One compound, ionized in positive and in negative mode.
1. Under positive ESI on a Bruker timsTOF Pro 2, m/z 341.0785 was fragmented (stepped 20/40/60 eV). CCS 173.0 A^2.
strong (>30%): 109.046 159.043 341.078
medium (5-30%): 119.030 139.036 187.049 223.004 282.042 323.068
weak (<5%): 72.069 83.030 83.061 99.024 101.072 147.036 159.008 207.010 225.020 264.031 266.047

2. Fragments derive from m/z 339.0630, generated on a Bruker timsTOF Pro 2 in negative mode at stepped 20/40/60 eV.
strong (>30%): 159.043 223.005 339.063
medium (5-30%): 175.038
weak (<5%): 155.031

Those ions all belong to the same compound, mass 340.0712 from 341.0785 as [M+H]+, 340.0703 from 339.0630 as [M-H]-.
Formula: C12H15F3N2O4S
Fragments: from the [M+H]+ precursor, 323.068 C12H14F3N2O3S+; 282.042 C10H11F3NO3S+; 223.004 C8H6F3O2S+; 139.036 C8H5F2+
Smiles: CNC(=O)C(CO)NS(=O)(=O)c1ccc(C(F)(F)F)cc1C
Name: 3-hydroxy-N-methyl-2-[2-methyl-4-(trifluoromethyl)benzenesulfonamido]propanamide
